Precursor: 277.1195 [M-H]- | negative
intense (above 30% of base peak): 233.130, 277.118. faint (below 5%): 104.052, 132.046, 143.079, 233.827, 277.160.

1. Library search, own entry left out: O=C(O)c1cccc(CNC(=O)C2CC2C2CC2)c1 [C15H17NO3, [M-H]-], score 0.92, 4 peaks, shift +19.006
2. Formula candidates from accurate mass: C14H18N2O4 (+0.4 ppm), C8H19N6O3P (+4.1 ppm), C9H18F4N2O3 (+5.1 ppm), C15H19FN2S (+5.3 ppm); 19 CHNOPSFCl formulas within 10 ppm
3. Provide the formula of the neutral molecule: C14H18N2O4
4. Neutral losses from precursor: CO2 (carbon dioxide) to 233.130
5. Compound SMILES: CC1OCCC1NC(=O)NCc1ccc(C(=O)O)cc1
6. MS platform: Bruker timsTOF Pro 2
7. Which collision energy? 20/40/60 eV combined
8. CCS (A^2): 188.6
